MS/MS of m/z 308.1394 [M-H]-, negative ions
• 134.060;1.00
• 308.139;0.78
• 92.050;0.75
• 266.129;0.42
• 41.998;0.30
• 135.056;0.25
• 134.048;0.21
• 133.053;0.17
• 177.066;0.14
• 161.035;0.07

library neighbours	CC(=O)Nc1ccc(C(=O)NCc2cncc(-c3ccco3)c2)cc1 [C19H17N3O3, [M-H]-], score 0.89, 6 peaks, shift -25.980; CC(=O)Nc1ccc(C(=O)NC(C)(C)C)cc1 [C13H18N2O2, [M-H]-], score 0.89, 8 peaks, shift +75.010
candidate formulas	C13H20ClN7 (-0.6 ppm), C13H19F4N3O (+0.8 ppm), C18H19N3O2 (-3.4 ppm), C9H21FN7O2P (-3.8 ppm); 14 CHNOPSFCl formulas within 5 ppm
formula	C18H19N3O2
diagnostic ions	41.998 = cyanate
smiles	CC(=O)Nc1ccc(C(=O)NCc2ccc(C3CC3)nc2)cc1
name	N-[(6-cyclopropylpyridin-3-yl)methyl]-4-acetamidobenzamide
instrument	Orbitrap ID-X
collision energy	45% (normalized)
